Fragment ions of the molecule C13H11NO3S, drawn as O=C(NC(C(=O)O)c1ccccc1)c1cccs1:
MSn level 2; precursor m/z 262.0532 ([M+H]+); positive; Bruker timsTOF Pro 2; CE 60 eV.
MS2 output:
110.991 ... 999 = C5H3OS+
82.996 ... 195 = C4H3S+
77.039 ... 77 = C6H5+
79.055 ... 53 = C6H7+
106.066 ... 22 = C7H8N+
CCS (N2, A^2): 225.2
